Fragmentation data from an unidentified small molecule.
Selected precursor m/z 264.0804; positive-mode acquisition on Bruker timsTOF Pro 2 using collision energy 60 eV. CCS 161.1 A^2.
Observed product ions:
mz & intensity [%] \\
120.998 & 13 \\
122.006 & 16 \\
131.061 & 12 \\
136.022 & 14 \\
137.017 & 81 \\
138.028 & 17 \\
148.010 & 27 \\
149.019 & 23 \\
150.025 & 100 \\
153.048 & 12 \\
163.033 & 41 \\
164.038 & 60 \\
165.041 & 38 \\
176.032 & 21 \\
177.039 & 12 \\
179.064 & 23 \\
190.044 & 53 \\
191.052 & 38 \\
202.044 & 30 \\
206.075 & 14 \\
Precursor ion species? [M+H]+
What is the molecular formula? C12H13N3O2S
Candidate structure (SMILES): c1nc(NC2CCOC2=O)c2cc(CC)sc2n1
